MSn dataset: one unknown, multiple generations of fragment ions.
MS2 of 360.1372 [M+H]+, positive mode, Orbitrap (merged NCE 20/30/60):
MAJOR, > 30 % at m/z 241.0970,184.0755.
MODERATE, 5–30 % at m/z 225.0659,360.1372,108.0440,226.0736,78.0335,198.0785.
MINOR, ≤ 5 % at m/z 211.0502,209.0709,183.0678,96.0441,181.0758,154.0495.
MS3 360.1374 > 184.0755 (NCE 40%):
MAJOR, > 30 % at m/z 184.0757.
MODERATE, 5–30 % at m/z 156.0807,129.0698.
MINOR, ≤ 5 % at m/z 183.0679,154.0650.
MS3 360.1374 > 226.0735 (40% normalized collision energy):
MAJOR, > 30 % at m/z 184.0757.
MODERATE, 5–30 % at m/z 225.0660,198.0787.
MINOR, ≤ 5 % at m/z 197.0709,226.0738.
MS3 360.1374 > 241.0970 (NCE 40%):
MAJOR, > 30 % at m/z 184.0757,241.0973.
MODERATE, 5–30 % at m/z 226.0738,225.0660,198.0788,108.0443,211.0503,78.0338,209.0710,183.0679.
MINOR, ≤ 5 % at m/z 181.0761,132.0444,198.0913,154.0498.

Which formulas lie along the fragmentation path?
C18H22N3O3S+ -(C5H12NOS)-> C13H10N2O2+
C18H22N3O3S+ -(C4H9NOS)-> C14H13N2O2+
- Formula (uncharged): C18H21N3O3S
- Which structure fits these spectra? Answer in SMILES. COc1cccnc1C(=O)Nc1cccc(CN=S2(=O)CCCC2)c1
